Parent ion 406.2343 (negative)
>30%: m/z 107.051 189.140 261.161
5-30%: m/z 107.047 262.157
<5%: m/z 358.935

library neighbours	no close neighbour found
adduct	[M+HCOO]-
candidate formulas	C10H29F2N9O3 (-0.1 ppm), C18H33F2N3S (-0.6 ppm), C15H32ClN7O (+1.1 ppm), C20H31N3O3 (-1.2 ppm), C18H30F3N3O (+5.5 ppm); 20 CHNOPSFCl formulas within 10 ppm
formula	C20H31N3O3
smiles	Cc1cccc(OC(C)C(=O)NC2CCN(C(=O)NC(C)(C)C)CC2)c1
name	N-tert-butyl-4-[2-(3-methylphenoxy)propanamido]piperidine-1-carboxamide
instrument	Bruker timsTOF Pro 2
collision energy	40 eV
ccs	201.6
